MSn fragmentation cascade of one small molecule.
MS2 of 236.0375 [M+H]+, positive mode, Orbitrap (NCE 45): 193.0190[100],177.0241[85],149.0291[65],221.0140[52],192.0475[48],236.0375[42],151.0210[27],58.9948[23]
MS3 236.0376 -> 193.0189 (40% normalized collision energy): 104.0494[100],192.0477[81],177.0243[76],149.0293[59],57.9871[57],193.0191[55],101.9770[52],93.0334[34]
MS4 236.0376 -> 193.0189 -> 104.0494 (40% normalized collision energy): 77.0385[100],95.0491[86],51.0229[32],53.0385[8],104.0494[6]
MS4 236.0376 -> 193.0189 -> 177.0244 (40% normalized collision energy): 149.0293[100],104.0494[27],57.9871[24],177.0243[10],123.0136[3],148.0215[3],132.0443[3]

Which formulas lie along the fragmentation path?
C11H10NO3S+ -(C2H3O)-> C9H7NO2S+ -(O)-> C9H7NOS+
1. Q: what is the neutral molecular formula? C11H9NO3S
2. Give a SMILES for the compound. COc1ccc(-c2ncc(C(=O)O)s2)cc1
